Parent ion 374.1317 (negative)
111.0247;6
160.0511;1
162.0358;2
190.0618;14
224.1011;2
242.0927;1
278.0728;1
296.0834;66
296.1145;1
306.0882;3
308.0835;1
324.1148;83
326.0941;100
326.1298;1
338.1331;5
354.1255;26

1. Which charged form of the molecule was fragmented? [M-H]-
2. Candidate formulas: C12H27FN3O5PS (-0.9 ppm), C19H19F2N3O3 (-1.3 ppm), C10H22FN5O9 (-3.1 ppm), C14H17N9O4 (-3.7 ppm); 52 CHNOPSFCl formulas within 5 ppm
3. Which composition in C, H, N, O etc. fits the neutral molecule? C19H19F2N3O3
4. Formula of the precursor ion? C19H18F2N3O3-
5. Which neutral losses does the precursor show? FH (hydrogen fluoride) to 354.1255
6. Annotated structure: O=C(NCc1nc2c(c(=O)[nH]1)COCC2)C1(c2c(F)cccc2F)CCC1
7. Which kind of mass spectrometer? Orbitrap ID-X
8. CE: 30% (normalized)
